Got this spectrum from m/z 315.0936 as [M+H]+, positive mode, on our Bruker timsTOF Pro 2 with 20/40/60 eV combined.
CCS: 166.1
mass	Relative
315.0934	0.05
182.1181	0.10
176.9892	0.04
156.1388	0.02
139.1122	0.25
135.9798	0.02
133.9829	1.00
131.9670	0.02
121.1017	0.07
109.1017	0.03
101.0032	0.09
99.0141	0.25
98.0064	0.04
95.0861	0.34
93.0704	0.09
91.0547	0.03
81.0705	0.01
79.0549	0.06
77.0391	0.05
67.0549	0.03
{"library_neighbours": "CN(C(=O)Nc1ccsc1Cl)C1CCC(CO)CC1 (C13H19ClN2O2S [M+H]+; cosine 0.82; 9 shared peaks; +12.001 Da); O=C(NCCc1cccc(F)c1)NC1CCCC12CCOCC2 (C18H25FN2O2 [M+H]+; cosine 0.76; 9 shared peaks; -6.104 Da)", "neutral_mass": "314.0856", "candidate_formulas": "C14H19ClN2O2S (+2.4 ppm), C14H13F3N2O3 (-4.8 ppm), C9H20Cl2N6S (+5.1 ppm), C10H15N6O4P (-9.3 ppm), C11H15ClN6O3 (-9.8 ppm); 65 CHNOPSFCl formulas within 10 ppm", "formula": "C14H19ClN2O2S", "fragments": "182.1181 C10H16NO2+; 139.1122 C9H15O+; 133.9829 C4H5ClNS+; 99.0141 C4H5NS+; 95.0861 C7H11+", "smiles": "O=C(Nc1ccsc1Cl)NC1CCCC12CCOCC2"}
